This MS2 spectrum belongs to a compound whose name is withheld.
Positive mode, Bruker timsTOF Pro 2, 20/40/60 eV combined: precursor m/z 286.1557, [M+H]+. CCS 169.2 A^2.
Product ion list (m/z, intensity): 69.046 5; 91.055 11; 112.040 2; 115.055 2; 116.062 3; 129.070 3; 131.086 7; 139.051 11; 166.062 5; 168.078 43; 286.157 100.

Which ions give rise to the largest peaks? 168.078 C7H10N3O2+, 166.062 C7H8N3O2+, 139.051 C6H7N2O2+, 131.086 C10H11+, 91.055 C7H7+
Predicted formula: C16H19N3O2
What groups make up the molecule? methoxy; aniline nitrogen; benzene ring; pyrrolidine; pyrimidine
Putative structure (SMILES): COc1cc(OC)nc(N2CCC(c3ccccc3)C2)n1
